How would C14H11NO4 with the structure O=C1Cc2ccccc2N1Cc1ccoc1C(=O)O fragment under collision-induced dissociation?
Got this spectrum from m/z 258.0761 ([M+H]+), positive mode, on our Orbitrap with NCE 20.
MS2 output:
strong (above 30% of base peak): 240.065
medium (5-30%): 146.060 125.023 212.071 258.076 214.086 118.065
weak (below 5%): 186.091 81.033
